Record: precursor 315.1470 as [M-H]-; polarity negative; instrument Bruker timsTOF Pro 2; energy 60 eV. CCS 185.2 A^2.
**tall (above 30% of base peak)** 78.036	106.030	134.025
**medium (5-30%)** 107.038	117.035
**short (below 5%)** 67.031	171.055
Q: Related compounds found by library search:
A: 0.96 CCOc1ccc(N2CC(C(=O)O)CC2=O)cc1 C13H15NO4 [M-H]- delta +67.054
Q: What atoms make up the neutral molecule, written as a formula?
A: C16H20N4O3
Q: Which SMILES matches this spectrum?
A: CN(C)C(=O)COc1ccc(NC(=O)CCn2cccn2)cc1
